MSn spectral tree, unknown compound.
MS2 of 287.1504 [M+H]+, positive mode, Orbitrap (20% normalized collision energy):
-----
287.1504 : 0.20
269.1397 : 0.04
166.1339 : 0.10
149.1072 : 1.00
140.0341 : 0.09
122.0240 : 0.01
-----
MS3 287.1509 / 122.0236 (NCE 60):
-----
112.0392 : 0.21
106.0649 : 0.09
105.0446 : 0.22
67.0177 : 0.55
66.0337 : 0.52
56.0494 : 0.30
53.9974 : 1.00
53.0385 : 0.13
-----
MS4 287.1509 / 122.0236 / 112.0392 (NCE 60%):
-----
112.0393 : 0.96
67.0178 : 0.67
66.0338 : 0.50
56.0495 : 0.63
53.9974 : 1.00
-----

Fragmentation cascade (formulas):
C15H19N4O2+, minus C9H15N3 gives C6H4NO2+
Formula	C15H18N4O2
Smiles	Cn1nccc1C1CCCCN1C(=O)c1ccc[nH]c1=O
Name	3-[2-(1-methyl-1H-pyrazol-5-yl)piperidine-1-carbonyl]pyridin-2-ol
